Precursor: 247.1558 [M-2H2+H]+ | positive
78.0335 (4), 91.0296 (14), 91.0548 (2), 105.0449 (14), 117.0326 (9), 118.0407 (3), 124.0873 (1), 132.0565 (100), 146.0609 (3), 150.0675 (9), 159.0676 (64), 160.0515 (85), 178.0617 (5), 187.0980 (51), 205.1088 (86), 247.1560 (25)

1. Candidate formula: C13H22N4O
2. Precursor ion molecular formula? C13H19N4O+
3. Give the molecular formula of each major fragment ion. 205.1088 C10H13N4O+, 187.0980 C10H11N4+, 160.0515 C8H6N3O+, 159.0676 C8H7N4+, 132.0565 C7H6N3+
4. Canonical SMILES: CCN(C(=O)Nc1c(C)nn(CC)c1C)C1CC1
5. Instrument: Bruker timsTOF Pro 2
6. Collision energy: stepped 20/40/60 eV
7. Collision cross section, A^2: 156.5
